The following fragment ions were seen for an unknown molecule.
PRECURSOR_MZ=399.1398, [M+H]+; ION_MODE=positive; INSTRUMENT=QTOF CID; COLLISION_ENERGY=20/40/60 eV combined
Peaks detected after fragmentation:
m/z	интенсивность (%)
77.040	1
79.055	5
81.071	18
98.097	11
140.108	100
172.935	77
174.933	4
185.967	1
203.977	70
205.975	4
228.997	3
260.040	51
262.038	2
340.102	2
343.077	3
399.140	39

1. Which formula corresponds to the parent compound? C17H27BrN4O2
2. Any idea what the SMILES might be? CC(=O)NC1CCC(N(C)C(=O)c2nn(C(C)(C)C)cc2Br)CC1
